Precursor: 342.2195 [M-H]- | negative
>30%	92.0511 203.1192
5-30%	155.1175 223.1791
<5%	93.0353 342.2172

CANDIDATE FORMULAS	C15H32F3N3S (-0.4 ppm), C20H29N3O2 (+2.3 ppm), C15H30ClN7 (+4.8 ppm), C13H26FN9O (+6.8 ppm), C17H33N3O2S (-7.5 ppm); 20 CHNOPSFCl formulas within 10 ppm
FORMULA	C20H29N3O2
SMILES	CC1CCCN(CC(=O)N2CCC(C(=O)Nc3ccccc3)CC2)C1
INSTRUMENT	Bruker timsTOF Pro 2
COLLISION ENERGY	40 eV
CCS	195.1
